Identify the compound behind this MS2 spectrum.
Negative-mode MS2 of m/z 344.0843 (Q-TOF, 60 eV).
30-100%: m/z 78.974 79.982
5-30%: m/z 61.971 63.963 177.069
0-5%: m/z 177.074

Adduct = [M-H]-
Precursor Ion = C14H19ClN3O3S-
Fragments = 79.982 H2NO2S-, 78.974 HNO2S-, 63.963 O2S-, 61.971 NOS-
Formula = C14H20ClN3O3S
Rdbe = 6
Groups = sulfonamide; urea; benzene ring; piperidine; aryl chloride
Smiles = O=C(NCc1cccc(Cl)c1)N1CCC(CS(N)(=O)=O)CC1
